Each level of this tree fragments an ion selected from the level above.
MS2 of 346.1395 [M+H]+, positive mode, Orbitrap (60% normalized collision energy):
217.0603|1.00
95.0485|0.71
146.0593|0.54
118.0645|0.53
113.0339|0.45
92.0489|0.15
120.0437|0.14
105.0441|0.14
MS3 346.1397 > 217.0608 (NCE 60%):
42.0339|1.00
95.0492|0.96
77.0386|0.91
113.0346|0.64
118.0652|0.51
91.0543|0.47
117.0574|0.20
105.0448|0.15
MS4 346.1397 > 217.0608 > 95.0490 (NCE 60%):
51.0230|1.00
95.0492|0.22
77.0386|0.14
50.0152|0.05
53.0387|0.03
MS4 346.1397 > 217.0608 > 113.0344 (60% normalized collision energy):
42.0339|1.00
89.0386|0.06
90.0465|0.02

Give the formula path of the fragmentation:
C17H20N3O5+ -(C6H11NO2)-> C11H9N2O3+ -(C5H2N2O2)-> C6H7O+
C17H20N3O5+ -(C6H11NO2)-> C11H9N2O3+ -(C7H4O)-> C4H5N2O2+
Formula	C17H19N3O5
Smiles	O=C(c1cccc(C2(C)NC(=O)NC2=O)c1)N1CC2COCC(C1)O2
